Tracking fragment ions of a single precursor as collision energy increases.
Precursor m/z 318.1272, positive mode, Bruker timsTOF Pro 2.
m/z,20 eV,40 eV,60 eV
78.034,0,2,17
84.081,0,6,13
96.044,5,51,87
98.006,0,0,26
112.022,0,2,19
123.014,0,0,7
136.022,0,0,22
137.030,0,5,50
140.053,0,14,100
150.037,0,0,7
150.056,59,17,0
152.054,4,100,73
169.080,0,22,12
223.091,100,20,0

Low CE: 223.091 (C11H15N2OS+) most intense. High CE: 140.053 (C7H10NS+) most intense.
1. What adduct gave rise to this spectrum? [M+H]+
2. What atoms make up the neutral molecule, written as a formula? C16H19N3O2S
3. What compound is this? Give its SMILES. O=C(CCn1ccccc1=O)N1CCCC(c2nccs2)C1
